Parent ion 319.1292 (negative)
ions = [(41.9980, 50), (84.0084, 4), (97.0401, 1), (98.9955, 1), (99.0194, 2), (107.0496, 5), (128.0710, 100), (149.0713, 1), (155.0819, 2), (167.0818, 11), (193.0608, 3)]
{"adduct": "[M-H]-", "neutral_mass": "320.1372", "formula": "C16H20N2O5", "smiles": "N(CC(=O)N1CCCC1(C)C(=O)O)C(=O)OCc1ccccc1", "instrument": "Orbitrap ID-X", "collision_energy": "NCE 60%"}
